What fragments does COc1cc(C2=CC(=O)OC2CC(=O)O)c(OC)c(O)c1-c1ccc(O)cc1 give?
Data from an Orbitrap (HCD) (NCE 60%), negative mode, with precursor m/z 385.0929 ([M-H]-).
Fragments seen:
# Abundant [>30%]
267.0649 [C16H11O4-]; 239.0702 [C15H11O3-]
# Less abundant [5-30%]
215.0342 [C12H7O4-]; 195.0807 [C14H11O-]; 133.0293 [C8H5O2-]; 95.0135 [C5H3O2-]
# Low abundance [<5%]
283.0600 [C16H11O5-]; 253.0857 [C16H13O3-]; 187.0395 [C11H7O3-]; 117.0343 [C8H5O-]
